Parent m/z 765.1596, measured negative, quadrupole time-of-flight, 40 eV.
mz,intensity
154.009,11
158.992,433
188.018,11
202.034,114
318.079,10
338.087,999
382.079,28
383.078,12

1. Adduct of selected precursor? [2M-H]-
2. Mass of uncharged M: 383.0839
3. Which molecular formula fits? C17H18FNO6S
4. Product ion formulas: 338.087 C16H17FNO4S-; 202.034 C8H9FNO2S-; 158.992 C6H4FO2S-
5. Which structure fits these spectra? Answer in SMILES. COc1cccc(CN(C)S(=O)(=O)c2ccc(F)c(C(=O)O)c2)c1OC
